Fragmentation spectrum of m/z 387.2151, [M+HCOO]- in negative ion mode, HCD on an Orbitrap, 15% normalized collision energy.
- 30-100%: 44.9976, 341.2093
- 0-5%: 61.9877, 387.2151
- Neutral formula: C18H26N6O
- Exercise: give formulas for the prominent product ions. 341.2093 C18H25N6O-
- SMILES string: CCC(CC)C(=O)NCCNc1ccc(Nc2cccc(C)n2)nn1
